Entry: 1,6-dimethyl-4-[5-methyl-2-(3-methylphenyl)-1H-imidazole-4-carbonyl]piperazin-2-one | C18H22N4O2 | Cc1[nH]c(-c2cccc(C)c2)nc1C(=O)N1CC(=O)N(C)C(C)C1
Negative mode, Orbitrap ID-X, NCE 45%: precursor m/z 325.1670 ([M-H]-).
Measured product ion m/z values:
mass_to_charge = [96.0450,114.0555,127.0871,170.0843,171.0921,228.1136,268.1450,325.1674]
I = [0.20,0.32,0.09,0.08,1.00,0.85,0.13,0.18]
